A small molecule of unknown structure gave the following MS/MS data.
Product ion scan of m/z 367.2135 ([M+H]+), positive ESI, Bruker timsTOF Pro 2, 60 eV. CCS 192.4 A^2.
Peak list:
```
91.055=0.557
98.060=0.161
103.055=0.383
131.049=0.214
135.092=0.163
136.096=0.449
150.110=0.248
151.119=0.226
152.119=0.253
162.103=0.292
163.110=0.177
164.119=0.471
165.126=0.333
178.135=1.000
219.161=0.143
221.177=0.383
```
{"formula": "C21H26N4O2", "smiles": "Cc1cc(N2CCN(C(=O)C3Cc4ccccc4O3)CC2)nc(C(C)C)n1", "name": "4-[4-(2,3-dihydro-1-benzofuran-2-carbonyl)piperazin-1-yl]-6-methyl-2-(propan-2-yl)pyrimidine"}
